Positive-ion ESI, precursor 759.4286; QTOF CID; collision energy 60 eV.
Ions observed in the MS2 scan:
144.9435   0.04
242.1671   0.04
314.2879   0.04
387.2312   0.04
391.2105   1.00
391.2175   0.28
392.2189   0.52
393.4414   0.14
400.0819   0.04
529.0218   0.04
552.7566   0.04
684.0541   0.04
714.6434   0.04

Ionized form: [2M+Na]+
Molecular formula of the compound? C21H28N4O2
Connectivity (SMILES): Cc1c(C(=O)N(C)C2CCN(Cc3ccccc3)CC2)nn2c1OCCC2
Which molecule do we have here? N-(1-benzylpiperidin-4-yl)-N,3-dimethyl-5H,6H,7H-pyrazolo[3,2-b][1,3]oxazine-2-carboxamide
